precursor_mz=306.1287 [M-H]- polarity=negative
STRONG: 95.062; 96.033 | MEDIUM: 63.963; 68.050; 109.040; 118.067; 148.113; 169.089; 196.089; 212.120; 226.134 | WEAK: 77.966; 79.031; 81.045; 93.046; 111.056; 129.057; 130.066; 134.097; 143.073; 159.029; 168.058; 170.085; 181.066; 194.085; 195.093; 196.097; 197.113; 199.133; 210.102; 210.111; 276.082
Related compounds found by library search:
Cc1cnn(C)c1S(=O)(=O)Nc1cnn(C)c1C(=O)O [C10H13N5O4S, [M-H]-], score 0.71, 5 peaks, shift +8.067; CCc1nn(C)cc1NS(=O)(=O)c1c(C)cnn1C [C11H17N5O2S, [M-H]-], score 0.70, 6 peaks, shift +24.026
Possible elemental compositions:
C23H17N (-0.4 ppm), C15H21N3O2S (+1.7 ppm), C17H19F2NO2 (-7.8 ppm); 31 CHNOPSFCl formulas within 10 ppm
Determine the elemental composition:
C15H21N3O2S
Inferred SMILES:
n1cc(C)c(S(=O)(=O)Nc2cc(CC)ccc2CC)n1C
Instrument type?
Bruker timsTOF Pro 2
Collision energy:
60 eV
CCS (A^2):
169.8
